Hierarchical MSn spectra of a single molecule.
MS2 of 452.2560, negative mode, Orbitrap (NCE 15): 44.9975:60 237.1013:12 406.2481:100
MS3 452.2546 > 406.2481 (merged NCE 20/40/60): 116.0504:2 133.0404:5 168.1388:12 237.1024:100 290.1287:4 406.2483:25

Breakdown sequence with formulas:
C26H34N3O4- -(CH2O2)-> C25H32N3O2-
1. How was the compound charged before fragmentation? [M+HCOO]-
2. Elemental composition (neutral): C25H33N3O2
3. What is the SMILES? CC(C)C1CCC(C(=O)NC(Cc2ccccc2)C(=O)NCc2ccccn2)CC1
